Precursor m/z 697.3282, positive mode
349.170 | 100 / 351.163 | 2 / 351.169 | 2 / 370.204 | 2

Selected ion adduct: [2M+H]+. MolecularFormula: C17H24N4O2S. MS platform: Bruker timsTOF Pro 2. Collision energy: stepped 20/40/60 eV. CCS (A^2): 250.4.
